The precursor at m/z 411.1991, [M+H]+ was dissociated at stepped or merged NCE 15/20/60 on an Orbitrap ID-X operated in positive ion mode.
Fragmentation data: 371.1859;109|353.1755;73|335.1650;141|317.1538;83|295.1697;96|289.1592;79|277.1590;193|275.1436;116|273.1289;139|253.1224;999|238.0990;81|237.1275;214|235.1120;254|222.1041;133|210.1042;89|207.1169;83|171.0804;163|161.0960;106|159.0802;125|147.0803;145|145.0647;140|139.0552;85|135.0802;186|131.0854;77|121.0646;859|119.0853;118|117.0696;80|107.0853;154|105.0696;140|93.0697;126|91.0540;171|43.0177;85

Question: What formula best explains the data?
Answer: C22H28F2O5
Question: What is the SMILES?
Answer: CC1CC2C3CC(F)C4=CC(=O)C=CC4(C)C3(F)C(O)CC2(C)C1(O)C(=O)CO
